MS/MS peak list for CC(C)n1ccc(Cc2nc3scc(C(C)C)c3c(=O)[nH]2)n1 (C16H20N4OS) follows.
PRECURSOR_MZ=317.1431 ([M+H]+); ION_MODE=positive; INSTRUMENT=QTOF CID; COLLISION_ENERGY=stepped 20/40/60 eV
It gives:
81.0454 154
109.0418 39
117.0581 30
150.0383 48
153.0252 24
168.0489 88
207.0603 20
259.0665 21
275.0969 350
317.1448 999
Collision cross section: 175.9
